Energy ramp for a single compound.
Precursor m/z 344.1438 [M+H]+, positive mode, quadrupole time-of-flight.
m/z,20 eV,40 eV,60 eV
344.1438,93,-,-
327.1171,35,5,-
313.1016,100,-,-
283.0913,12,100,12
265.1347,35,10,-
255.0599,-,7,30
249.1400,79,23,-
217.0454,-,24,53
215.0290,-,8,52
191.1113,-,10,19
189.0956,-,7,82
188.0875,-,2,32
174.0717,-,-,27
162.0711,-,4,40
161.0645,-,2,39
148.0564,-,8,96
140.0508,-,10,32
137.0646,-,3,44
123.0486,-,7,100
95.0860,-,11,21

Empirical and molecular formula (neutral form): C15H22FN3O3S
Candidate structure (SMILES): O=C(N)CC1CCCN(c2ccc(S(=O)(=O)NC)cc2F)CC1
Name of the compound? 2-{1-[2-fluoro-4-(methylsulfamoyl)phenyl]azepan-4-yl}acetamide
